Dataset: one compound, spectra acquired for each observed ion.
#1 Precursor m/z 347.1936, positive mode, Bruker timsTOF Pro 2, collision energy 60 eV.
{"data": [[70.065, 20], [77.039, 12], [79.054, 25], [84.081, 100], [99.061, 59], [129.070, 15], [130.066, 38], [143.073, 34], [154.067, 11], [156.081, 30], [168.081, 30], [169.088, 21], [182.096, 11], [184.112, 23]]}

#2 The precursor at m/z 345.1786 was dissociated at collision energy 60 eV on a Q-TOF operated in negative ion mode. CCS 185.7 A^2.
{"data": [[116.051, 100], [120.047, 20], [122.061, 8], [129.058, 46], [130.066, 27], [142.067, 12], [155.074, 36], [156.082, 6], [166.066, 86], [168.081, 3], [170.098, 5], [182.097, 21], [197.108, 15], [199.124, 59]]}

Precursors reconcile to 346.1863 from 347.1936 as [M+H]+, 346.1859 from 345.1786 as [M-H]-.
Which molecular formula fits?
C20H24F2N2O
Formula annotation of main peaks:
from the [M-H]- precursor, 199.124 C13H15N2-; 166.066 C12H8N-; 155.074 C11H9N-; 129.058 C9H7N-; 116.051 C8H6N-
Structural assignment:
O=C(C1CCCC(F)(F)C1)N1CCCCC1c1cc2ccccc2[nH]1
